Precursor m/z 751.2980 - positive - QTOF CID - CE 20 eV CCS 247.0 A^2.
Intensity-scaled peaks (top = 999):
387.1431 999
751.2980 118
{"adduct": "[2M+Na]+", "neutral_mass": "364.1535", "formula": "C20H20N4O3", "fragments": "387.1431 C20H20N4NaO3+", "rdbe": "13"}
